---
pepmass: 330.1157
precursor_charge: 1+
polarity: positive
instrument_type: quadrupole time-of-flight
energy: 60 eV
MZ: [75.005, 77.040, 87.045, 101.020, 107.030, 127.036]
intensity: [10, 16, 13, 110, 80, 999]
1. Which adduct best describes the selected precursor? [M+H]+
2. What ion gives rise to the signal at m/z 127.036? C7H5F2+
3. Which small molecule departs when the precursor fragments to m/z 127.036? C8H13NO5
4. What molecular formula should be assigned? C15H17F2NO5
5. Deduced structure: c1(F)cc(CN(CCC(=O)O)C(=O)C2COCCO2)ccc1F
